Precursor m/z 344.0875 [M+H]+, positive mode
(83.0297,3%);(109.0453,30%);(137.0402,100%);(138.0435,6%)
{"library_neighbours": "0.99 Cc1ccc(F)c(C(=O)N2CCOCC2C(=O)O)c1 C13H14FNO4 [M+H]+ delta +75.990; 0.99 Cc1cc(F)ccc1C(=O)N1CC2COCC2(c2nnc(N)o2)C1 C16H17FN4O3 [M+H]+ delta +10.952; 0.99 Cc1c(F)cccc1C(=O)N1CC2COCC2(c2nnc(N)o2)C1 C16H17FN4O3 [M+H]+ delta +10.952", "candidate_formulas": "C17H14FN3O2S (+3.3 ppm), C15H18ClNO6 (-6.0 ppm), C14H18FN3O2S2 (-6.5 ppm); 91 CHNOPSFCl formulas within 10 ppm", "formula": "C17H14FN3O2S", "rdbe": "12", "smiles": "COc1cccc(-c2nsc(NC(=O)c3ccc(F)cc3C)n2)c1", "instrument": "Bruker timsTOF Pro 2", "collision_energy": "40 eV"}
